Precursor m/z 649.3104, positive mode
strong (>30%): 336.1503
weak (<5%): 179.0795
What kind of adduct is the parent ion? [2M+Na]+
Which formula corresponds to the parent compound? C15H21F2N3O2
Which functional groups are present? amide; urea; benzene ring; aryl fluoride
Report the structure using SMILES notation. N(C(=O)CCNC(=O)NCCc1cccc(F)c1F)C(C)C
Which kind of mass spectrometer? Bruker timsTOF Pro 2
Which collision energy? 40 eV
Collision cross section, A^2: 246.0
